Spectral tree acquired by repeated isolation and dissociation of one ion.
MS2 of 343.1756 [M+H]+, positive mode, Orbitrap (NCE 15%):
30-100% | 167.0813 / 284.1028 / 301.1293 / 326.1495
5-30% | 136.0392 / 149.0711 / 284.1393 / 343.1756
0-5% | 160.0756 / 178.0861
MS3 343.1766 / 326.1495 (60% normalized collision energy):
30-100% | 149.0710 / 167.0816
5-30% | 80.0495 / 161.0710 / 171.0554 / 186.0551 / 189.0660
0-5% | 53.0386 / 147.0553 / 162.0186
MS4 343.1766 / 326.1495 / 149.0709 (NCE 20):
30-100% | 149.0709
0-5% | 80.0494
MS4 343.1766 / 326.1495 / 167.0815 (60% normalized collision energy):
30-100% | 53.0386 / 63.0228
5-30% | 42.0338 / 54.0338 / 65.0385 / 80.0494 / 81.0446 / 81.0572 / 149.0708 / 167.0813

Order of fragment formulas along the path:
C18H23N4O3+, minus H3N gives C18H20N3O3+, minus C10H11NO2 gives C8H9N2O+
What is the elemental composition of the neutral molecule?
C18H22N4O3
Deduced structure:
CC(C)Oc1ccc(NC(=O)c2cc(C3CC3)n(C)n2)cc1C(N)=O
